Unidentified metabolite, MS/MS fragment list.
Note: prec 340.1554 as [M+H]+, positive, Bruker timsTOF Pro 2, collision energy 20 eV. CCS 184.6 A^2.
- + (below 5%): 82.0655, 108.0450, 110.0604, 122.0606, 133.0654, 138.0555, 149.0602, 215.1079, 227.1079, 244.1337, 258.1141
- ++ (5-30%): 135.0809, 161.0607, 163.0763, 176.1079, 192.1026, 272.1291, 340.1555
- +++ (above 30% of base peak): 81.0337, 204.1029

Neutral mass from [M+H]+: 340.1554 - 1.0073 = 339.1481 Da.
Candidates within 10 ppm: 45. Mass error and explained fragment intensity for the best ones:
C13H21N7O2S +1.1 ppm, 100%
C20H21NO4 +3.1 ppm, 100%
C14H22N5O3P +6.2 ppm, 100%
Fragment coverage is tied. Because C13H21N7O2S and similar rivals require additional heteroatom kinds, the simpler C20H21NO4 is chosen (+3.1 ppm; RDBE 11).
Consistent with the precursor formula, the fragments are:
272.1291 C16H18NO3+, loss of C4H4O
204.1029 C12H14NO2+, loss of C8H8O2
176.1079 C11H14NO+, loss of C9H8O3
163.0763 C10H11O2+, loss of C10H11NO2
161.0607 C10H9O2+, loss of C10H13NO2
135.0809 C9H11O+, loss of C11H11NO3
81.0337 C5H5O+, loss of C15H17NO3
Substructure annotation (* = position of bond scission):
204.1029 *CN(C*)C(=O)COc1ccc(C)c(C)c1
163.0763 *C(=O)COc1ccc(C)c(C)c1
161.0607 *C(=O)COc1ccc(C)c(C)c1
135.0809 *COc1ccc(C)c(C)c1
It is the C20H21NO4 compound drawn as Cc1ccc(OCC(=O)N(Cc2ccco2)Cc2ccco2)cc1C.
